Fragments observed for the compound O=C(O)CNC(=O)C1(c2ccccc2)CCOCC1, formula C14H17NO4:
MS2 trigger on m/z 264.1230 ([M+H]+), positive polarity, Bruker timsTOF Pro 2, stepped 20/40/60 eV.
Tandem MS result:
strong (>30%): 91.055 [C7H7+] 131.086 [C10H11+] 161.097 [C11H13O+]
medium (5-30%): 103.055 [C8H7+] 105.070 [C8H9+] 115.055 [C9H7+] 116.062 [C9H8+] 117.070 [C9H9+] 128.062 [C10H8+] 129.070 [C10H9+] 143.086 [C11H11+]
weak (<5%): 77.039 [C6H5+]
